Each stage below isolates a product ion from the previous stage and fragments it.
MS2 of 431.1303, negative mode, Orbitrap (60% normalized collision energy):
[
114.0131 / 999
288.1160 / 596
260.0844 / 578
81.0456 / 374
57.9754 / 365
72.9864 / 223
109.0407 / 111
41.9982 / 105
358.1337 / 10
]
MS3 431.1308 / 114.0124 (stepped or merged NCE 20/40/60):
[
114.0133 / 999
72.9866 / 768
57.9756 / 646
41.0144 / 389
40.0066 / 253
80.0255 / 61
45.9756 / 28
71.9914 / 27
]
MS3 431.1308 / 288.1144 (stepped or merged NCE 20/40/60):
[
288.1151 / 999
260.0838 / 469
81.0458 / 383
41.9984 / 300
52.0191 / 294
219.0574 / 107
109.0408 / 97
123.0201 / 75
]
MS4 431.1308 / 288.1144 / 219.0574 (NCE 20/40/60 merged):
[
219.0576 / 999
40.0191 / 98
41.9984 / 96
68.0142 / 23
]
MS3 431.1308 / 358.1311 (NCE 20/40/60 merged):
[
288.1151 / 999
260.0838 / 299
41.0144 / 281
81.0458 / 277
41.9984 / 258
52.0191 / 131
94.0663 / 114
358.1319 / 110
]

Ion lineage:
C19H20FN6O3S-, minus C16H16FN3O3 gives C3H4N3S-
Q: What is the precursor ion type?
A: [M-H]-
Q: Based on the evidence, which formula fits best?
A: C19H21FN6O3S
Q: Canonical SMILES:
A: C1CN(CC(=O)Nc2nnc(C)s2)CCC12NC(=O)N(Cc1ccc(F)cc1)C2=O
